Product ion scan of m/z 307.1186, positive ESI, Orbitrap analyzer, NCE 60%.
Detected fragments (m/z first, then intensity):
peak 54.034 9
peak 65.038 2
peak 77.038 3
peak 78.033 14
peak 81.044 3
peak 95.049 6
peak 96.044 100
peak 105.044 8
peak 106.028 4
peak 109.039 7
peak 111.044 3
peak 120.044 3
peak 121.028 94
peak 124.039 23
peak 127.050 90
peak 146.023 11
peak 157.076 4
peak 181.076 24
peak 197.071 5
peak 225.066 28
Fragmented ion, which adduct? [M+H]+
Formula: C17H14N4O2
Can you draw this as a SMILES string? Cn1ccnc1C(=O)c1ccc(NC(=O)c2ccccn2)cc1
